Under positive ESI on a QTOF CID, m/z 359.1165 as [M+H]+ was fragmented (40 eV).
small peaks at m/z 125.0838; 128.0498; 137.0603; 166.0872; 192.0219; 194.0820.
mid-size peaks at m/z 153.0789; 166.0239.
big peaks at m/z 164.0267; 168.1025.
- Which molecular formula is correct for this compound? C19H19ClN2O3
- Tentative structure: COc1cc(OC)cc(N(C)C(=O)Cc2c[nH]c3ccc(Cl)cc23)c1
